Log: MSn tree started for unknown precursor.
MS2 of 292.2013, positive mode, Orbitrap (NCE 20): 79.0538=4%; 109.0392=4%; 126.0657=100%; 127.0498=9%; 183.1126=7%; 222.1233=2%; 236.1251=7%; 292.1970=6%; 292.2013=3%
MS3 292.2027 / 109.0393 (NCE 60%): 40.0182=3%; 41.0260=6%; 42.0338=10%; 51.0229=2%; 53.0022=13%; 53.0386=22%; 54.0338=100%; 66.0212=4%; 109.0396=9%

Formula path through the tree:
C16H26N3O2+, minus C11H21NO gives C5H5N2O+
1. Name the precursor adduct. [M+H]+
2. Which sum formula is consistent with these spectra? C16H25N3O2
3. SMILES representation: CCC(CC)n1nc(C)cc1C(=O)NC1C=CC(CO)C1
